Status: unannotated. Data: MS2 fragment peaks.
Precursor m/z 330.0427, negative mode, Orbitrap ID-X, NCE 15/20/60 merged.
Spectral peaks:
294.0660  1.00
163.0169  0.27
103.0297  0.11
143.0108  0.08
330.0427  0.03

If [M+Cl]- is correct, the neutral compound is 330.0427 - 34.9694 = 295.0733 Da.
The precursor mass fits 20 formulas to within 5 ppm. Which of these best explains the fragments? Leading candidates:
C14H9F4N3 +0.1 ppm, 100%
C11H13N5O3S -2.1 ppm, 100%
C13H14ClN3O3 +3.2 ppm, 100%
C11H10F5N3O -3.7 ppm, 100%
C12H14N3O4P +3.7 ppm, 100%
Equal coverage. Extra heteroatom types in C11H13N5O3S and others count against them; C14H9F4N3 stands (+0.1 ppm, RDBE 10).
Interpretation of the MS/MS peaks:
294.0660 C14H8F4N3-, loss of hydrogen chloride (ClH)
163.0169 C7H3F4-, loss of C7H6ClN3
143.0108 C7H2F3-, loss of C7H7ClFN3
103.0297 C6H3N2-, loss of C8H6ClF4N
These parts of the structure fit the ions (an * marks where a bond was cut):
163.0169 *c1cc(F)cc(C(F)(F)F)c1
103.0297 *c1ccc(C#N)nc1
Spectrum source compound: c1c(F)cc(C(F)(F)F)cc1CNc1ccc(C#N)nc1, C14H9F4N3.
